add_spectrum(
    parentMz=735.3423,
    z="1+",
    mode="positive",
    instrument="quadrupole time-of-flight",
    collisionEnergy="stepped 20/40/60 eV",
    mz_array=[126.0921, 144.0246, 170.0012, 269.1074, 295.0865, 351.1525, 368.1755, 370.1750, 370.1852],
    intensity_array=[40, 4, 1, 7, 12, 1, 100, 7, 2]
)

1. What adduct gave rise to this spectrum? [2M+H]+
2. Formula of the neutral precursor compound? C16H25N5O3S
3. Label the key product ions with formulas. 126.0921 C7H12NO+
4. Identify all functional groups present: amide, urea, piperidine, thiazole
5. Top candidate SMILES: CC(C)CNC(=O)N1CCCC(CC(=O)Nc2ncc(C(N)=O)s2)C1
6. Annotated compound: 3-{[(5-carbamoyl-1,3-thiazol-2-yl)carbamoyl]methyl}-N-(2-methylpropyl)piperidine-1-carboxamide
